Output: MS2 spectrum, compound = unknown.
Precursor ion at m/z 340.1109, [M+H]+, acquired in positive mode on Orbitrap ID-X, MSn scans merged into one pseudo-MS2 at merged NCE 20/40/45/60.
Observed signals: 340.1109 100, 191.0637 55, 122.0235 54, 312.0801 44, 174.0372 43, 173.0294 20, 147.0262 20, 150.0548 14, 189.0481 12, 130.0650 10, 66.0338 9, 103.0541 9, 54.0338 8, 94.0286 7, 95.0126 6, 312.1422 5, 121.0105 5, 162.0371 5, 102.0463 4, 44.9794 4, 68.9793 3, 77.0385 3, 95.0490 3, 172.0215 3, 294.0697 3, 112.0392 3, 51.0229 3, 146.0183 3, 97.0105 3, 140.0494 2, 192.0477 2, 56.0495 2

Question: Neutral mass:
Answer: 339.1041
Question: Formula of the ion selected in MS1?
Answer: C18H18N3O2S+
Question: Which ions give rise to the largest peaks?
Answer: 312.0801 C16H14N3O2S+, 191.0637 C10H11N2S+, 189.0481 C10H9N2S+, 174.0372 C10H8NS+, 173.0294 C10H7NS+, 150.0548 C8H8NO2+, 122.0235 C6H4NO2+, 66.0338 C4H4N+
Question: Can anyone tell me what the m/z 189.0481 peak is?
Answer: C10H9N2S+
Question: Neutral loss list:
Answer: C2H4 (ethylene) to 312.0801
Question: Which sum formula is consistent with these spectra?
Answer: C18H17N3O2S
Question: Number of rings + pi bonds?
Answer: 12
Question: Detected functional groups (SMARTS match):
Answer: amide; pyridine; thiophene
Question: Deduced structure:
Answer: CCOc1ccc(C(=O)NCc2cncc(-c3cccs3)c2)cn1
